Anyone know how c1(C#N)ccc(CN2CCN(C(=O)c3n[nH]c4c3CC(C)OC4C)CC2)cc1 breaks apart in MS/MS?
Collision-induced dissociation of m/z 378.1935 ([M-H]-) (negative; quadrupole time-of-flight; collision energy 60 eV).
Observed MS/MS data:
107.0621, Intensität 100 [C6H7N2-]; 116.0514, Intensität 21 [C8H6N-]; 143.0606, Intensität 14 [C9H7N2-]; 80.0507, Intensität 13 [C5H6N-]; 134.0496, Intensität 10; 176.0824, Intensität 5 [C9H10N3O-]; 150.0691, Intensität 4 [C7H8N3O-]; 102.0352, Intensität 3 [C7H4N-]
